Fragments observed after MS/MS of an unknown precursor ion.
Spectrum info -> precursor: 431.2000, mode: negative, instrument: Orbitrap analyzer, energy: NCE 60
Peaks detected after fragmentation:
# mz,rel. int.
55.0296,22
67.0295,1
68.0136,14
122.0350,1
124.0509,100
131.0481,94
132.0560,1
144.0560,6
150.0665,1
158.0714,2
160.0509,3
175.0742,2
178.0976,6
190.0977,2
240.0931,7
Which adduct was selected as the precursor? [M-H]-
What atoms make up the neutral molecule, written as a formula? C24H25FN6O
SMILES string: CN(c1nccc(=O)[nH]1)C1CCN(c2nc3ccccc3n2Cc2ccc(F)cc2)CC1
Compound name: Mizolastine
